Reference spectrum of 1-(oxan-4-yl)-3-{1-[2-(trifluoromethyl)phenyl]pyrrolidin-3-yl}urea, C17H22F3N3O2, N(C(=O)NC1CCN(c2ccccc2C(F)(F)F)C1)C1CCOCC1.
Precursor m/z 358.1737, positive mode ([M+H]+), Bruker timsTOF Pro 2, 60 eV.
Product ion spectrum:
127.036 16 C7H5F2+
127.055 6 C10H7+
130.066 6
131.062 9
145.026 63 C7H4F3+
148.056 8
152.031 7 C8H4F2N+
154.047 15
154.066 27
163.068 7
166.047 10 C9H6F2N+
172.039 100
174.072 17
192.062 5 C11H8F2N+
194.078 32 C11H10F2N+
214.085 61 C11H11F3N+
Collision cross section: 179.8
